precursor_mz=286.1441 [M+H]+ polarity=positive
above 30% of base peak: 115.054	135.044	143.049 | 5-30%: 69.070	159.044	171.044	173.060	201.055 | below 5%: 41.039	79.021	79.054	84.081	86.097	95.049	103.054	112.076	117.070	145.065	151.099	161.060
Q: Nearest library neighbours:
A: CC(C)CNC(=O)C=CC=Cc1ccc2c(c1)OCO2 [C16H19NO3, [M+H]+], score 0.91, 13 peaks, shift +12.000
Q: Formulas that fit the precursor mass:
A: C17H19NO3 (+1.2 ppm), C15H21F2NS (+1.9 ppm), C11H25Cl2N3O (-2.3 ppm), C11H20N5O2P (+4.8 ppm); 13 CHNOPSFCl formulas within 5 ppm
Q: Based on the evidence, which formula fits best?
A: C17H19NO3
Q: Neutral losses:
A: C5H11N (piperidine) to 201.055
Q: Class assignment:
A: Alkaloids and derivatives
Q: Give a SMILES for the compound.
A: O=C(C=CC=Cc1ccc2c(c1)OCO2)N1CCCCC1
Q: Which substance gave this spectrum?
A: piperine
Q: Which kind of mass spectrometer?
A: Orbitrap ID-X
Q: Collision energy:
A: NCE 60%
